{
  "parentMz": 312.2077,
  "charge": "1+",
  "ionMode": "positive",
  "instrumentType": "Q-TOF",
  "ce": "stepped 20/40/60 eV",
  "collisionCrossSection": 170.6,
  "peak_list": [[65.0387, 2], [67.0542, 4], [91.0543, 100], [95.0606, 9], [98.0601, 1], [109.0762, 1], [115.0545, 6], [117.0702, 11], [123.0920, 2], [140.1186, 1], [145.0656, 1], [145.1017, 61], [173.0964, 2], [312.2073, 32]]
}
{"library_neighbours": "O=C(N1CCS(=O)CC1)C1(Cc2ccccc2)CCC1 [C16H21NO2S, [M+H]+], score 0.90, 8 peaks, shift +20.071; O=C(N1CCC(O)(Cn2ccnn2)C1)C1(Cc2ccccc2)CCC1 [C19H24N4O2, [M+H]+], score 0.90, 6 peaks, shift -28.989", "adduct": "[M+H]+", "candidate_formulas": "C11H27ClFN7 (+1.2 ppm), C19H25N3O (+2.1 ppm), C14H25F4N3 (+6.3 ppm), C12H30N3O4P (+9.7 ppm); 16 CHNOPSFCl formulas within 10 ppm", "formula": "C19H25N3O", "groups": "amide; benzene ring; pyrazole", "smiles": "Cn1cc(CCCNC(=O)C2(Cc3ccccc3)CCC2)cn1"}
